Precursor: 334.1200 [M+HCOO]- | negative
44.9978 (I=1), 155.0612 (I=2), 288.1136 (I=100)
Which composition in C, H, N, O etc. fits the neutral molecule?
C18H15N3O
Interpreted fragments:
288.1136 C18H14N3O-
Groups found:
amide; benzene ring
Structural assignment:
O=C(NCc1ccccc1)c1cnnc(-c2ccccc2)c1
Which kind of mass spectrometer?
Orbitrap ID-X
Energy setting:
NCE 15
